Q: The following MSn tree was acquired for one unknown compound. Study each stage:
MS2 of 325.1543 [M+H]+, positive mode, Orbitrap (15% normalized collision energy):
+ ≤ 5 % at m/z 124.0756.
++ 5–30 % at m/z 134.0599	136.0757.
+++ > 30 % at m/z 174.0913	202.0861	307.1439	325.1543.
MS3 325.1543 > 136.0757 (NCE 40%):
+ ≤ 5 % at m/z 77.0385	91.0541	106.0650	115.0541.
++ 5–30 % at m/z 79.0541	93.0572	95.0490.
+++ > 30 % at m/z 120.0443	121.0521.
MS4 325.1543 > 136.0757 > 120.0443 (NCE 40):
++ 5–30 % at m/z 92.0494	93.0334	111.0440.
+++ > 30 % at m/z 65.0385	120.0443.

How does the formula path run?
C19H21N2O3+ -(C11H11NO2)-> C8H10NO+ -(CH4)-> C7H6NO+
Question: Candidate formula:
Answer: C19H20N2O3
Question: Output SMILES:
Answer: COc1ccccc1NC1C=CC(=O)C1Nc1ccccc1OC
Question: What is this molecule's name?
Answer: 4,5-bis(2-methoxyanilino)-2-cyclopenten-1-one
